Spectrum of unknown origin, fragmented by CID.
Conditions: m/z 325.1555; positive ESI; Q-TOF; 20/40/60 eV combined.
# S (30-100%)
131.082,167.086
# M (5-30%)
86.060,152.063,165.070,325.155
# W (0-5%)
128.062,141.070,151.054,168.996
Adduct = [M+H]+
Precursor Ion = C19H21N2O3+
Formula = C19H20N2O3
Smiles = NC(=O)C1CN(C(=O)C(c2ccccc2)c2ccccc2)CCO1
Name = 4-(2,2-diphenylacetyl)morpholine-2-carboxamide
